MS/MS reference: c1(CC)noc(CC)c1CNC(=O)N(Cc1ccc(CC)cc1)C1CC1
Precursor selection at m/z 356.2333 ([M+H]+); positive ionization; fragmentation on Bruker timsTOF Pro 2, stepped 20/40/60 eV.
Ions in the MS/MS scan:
# above 30% of base peak
119.086
# 5-30%
91.055; 117.071; 126.092
# below 5%
103.055; 104.063; 176.145; 231.150; 356.234
Collision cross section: 188.1
